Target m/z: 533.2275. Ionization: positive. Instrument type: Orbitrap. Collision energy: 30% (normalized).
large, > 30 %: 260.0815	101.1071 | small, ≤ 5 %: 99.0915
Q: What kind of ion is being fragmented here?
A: [M+H]+
Q: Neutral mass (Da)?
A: 532.2198
Q: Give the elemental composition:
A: C29H27F3N6O
Q: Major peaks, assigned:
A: 260.0815 C16H10N3O+; 101.1071 C5H13N2+; 99.0915 C5H11N2+
Q: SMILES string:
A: Cc1ccc(C(=O)Nc2ccc(CN3CCN(C)CC3)c(C(F)(F)F)c2)cc1C#Cc1cnc2[nH]ncc2c1
